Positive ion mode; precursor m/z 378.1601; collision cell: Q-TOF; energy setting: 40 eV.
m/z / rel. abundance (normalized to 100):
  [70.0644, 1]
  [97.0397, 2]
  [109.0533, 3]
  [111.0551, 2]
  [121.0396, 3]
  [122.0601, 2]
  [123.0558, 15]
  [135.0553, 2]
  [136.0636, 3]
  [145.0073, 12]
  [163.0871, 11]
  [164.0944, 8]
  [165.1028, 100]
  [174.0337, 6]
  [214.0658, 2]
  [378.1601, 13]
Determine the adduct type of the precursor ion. [M+H]+. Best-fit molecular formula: C17H23N5O3S. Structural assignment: O=S(=O)(c1cn(C)cn1)N1CCC(Oc2cccnc2N2CCCC2)C1. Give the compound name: 3-({1-[(1-methyl-1H-imidazol-4-yl)sulfonyl]pyrrolidin-3-yl}oxy)-2-(pyrrolidin-1-yl)pyridine.
